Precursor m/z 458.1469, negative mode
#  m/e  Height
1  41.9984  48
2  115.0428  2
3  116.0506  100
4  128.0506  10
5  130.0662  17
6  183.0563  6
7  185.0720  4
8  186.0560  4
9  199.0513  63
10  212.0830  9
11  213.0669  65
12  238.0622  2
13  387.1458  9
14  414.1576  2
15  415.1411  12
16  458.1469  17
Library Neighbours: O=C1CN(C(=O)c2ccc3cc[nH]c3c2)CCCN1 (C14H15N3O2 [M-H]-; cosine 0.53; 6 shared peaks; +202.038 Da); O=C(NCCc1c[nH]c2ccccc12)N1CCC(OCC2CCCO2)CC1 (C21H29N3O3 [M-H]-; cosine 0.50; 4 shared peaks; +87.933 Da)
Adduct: [M-H]-
Neutral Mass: 459.1543
Formula: C24H21N5O5
Fragments: 213.0669 C12H9N2O2-; 199.0513 C11H7N2O2-; 130.0662 C9H8N-; 116.0506 C8H6N-; 41.9984 CNO-
Diagnostic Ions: 41.9984 = cyanate
Smiles: C(NC(=O)CN1C(=O)Cn2c(cc3ccccc32)C1=O)c1cccc(C2(C)NC(=O)NC2=O)c1
Instrument: Orbitrap ID-X, MSn scans merged into one pseudo-MS2
Collision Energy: merged NCE 20/30/40/45/60
